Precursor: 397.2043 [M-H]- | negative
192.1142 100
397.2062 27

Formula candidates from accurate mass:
C22H27FN4O2 (-0.6 ppm), C24H31ClN2O (-2.3 ppm), C25H34S2 (+3.5 ppm), C25H31FOS (+9.1 ppm), C17H27FN6O4 (+9.5 ppm); 71 CHNOPSFCl formulas within 10 ppm
Empirical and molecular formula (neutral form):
C22H27FN4O2
Top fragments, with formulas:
192.1142 C10H14N3O-
Structure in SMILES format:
Cc1nc(N2CCOCC2)ccc1NC(=O)NC1(c2ccc(F)cc2)CCCC1
Instrument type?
Bruker timsTOF Pro 2
CE:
20 eV
CCS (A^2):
208.1
